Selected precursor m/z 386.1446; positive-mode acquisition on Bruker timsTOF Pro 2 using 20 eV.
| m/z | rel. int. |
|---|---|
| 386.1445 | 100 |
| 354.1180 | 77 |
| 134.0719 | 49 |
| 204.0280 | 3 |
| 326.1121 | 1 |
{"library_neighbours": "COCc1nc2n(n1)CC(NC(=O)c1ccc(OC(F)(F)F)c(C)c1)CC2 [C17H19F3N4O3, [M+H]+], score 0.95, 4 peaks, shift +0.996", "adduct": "[M+H]+", "formula": "C16H18F3N5O3", "fragments": "354.1180 C15H15F3N5O2+; 204.0280 C8H5F3NO2+", "neutral_losses": "CH4O (methanol) to 354.1180", "rdbe": "9", "groups": "amide; methoxy; pyridine; trifluoromethyl", "smiles": "C(Oc1ncccc1C(=O)NC1CCc2nc(COC)nn2C1)C(F)(F)F"}
